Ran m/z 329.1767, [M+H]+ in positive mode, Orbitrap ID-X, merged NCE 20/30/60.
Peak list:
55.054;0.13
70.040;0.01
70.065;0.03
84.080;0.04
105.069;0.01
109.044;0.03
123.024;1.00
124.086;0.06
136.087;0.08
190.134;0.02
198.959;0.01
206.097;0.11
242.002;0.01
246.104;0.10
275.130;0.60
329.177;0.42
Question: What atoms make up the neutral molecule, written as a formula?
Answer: C18H21FN4O
Question: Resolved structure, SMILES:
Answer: O=C(c1ccccc1F)N1CCCCC1c1nncn1CC1CC1
Question: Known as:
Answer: 2-[4-(CYCLOPROPYLMETHYL)-4H-1,2,4-TRIAZOL-3-YL]-1-(2-FLUOROBENZOYL)PIPERIDINE
